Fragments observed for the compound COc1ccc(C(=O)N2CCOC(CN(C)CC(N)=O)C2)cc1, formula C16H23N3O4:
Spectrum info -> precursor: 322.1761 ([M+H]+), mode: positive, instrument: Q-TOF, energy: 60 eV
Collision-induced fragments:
ProductMz, Abund, annotation
135.0445, 100.0, C8H7O2+
77.0391, 79.8, C6H5+
107.0495, 42.9, C7H7O+
92.0261, 37.3, 
79.0547, 6.6, C6H7+
